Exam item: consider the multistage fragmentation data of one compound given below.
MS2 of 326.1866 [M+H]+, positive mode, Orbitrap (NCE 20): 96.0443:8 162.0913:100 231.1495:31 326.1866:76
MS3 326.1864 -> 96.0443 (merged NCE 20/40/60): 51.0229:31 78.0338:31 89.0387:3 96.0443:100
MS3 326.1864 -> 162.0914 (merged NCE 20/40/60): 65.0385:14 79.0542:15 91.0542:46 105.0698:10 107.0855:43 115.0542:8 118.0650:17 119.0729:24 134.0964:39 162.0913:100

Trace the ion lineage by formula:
C19H24N3O2+ -(C14H18N2O)-> C5H6NO+
C19H24N3O2+ -(C9H12N2O)-> C10H12NO+
Formula: C19H23N3O2
Smiles: CC(C)c1ccc(C(=O)N2CCC(Oc3ccccn3)C2)c(C)n1
